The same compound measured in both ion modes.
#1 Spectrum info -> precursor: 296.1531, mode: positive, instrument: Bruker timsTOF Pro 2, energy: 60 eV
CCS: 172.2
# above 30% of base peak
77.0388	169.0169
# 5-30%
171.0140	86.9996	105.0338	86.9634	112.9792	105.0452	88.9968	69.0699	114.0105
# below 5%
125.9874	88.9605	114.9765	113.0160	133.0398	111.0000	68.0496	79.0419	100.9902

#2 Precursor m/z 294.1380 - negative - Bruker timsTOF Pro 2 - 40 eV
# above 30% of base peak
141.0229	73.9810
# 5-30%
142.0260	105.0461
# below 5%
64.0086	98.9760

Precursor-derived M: 295.1458 from 296.1531 as [M+H]+; 295.1453 from 294.1380 as [M-H]-.
MolecularFormula: C15H22ClN3O
Give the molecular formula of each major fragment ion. from the [M+H]+ precursor, 169.0169 C7H6ClN2O+, 105.0452 C6H5N2+, 69.0699 C5H9+
Identify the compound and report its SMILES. O=C(NC1CCCCCCC1)c1[nH]nc(C2CC2)c1Cl
